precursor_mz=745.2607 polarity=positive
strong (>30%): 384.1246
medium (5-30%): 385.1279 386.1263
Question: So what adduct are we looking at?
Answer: [2M+Na]+
Question: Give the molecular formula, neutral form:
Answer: C19H23NO4S
Question: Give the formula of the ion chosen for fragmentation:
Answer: C38H46N2NaO8S2+
Question: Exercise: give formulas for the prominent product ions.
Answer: 384.1246 C19H23NNaO4S+
Question: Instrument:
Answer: Bruker timsTOF Pro 2
Question: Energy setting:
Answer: 40 eV
Question: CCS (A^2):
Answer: 255.6
